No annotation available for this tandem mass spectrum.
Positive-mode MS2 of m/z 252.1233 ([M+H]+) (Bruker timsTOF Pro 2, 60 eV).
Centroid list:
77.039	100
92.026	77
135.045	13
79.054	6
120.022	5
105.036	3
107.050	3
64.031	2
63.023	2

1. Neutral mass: 251.1158
2. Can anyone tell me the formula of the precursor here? C13H18NO4+
3. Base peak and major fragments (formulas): 135.045 C8H7O2+; 92.026 C6H4O+; 77.039 C6H5+
4. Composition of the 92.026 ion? C6H4O+
5. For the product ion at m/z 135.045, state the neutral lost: C5H11NO2
6. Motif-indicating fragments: 135.045 = methylenedioxybenzyl or methoxybenzoyl, 105.036 = benzoyl, 77.039 = phenyl
7. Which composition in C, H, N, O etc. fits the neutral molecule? C13H17NO4
8. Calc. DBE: 6
9. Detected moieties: carboxylic acid; amide; methoxy; benzene ring
10. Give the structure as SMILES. c1ccc(C(=O)NC(C(=O)O)C(C)C)c(OC)c1
